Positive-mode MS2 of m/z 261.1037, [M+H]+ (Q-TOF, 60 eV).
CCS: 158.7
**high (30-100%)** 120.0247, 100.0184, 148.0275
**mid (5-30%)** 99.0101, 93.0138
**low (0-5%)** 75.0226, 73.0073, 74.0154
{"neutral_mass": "260.0961", "formula": "C14H13FN2O2", "fragments": "120.0247 C7H3FN+; 100.0184 C7H2N+; 99.0101 C7HN+; 93.0138 C6H2F+", "groups": "amide; nitrile; benzene ring; morpholine; aryl fluoride", "smiles": "N#Cc1cc(C(=O)N2CCOCC23CC3)ccc1F"}
